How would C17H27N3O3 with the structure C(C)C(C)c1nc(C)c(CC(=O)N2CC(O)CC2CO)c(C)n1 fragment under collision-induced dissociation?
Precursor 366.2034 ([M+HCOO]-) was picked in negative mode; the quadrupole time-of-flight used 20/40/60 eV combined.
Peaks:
<peakList>
<p m_z="116.072" int="6" ann="C5H10NO2-"/>
<p m_z="173.072" int="10" ann="C10H9N2O-"/>
<p m_z="177.140" int="70" ann="C11H17N2-"/>
<p m_z="203.119" int="79" ann="C12H15N2O-"/>
<p m_z="302.189" int="3" ann="C17H24N3O2-"/>
<p m_z="320.198" int="100" ann="C17H26N3O3-"/>
<p m_z="366.207" int="5"/>
</peakList>
Ion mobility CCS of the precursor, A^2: 197.7
